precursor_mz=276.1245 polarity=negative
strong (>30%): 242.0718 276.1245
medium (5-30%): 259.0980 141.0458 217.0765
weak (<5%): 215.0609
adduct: [M-H]-
candidate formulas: C8H19N7O2S (-1.1 ppm), C12H20FNO5 (-2.8 ppm), C8H16F5N5 (-2.9 ppm), C16H15N5 (-3.5 ppm), C10H20ClN5O2 (+4.4 ppm); 7 CHNOPSFCl formulas within 5 ppm
formula: C16H15N5
precursor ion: C16H14N5-
fragments: 259.0980 C16H11N4-; 242.0718 C16H8N3-; 217.0765 C15H9N2-; 215.0609 C15H7N2-; 141.0458 C9H5N2-
class: Organoheterocyclic compounds > Indoles and derivatives > Indoles
smiles: c1cc(C(=N)N)ccc1-c1cc2ccc(C(=N)N)cc2[nH]1
name: dapi
instrument: Orbitrap ID-X, MSn scans merged into one pseudo-MS2
collision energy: merged NCE 20/40/60
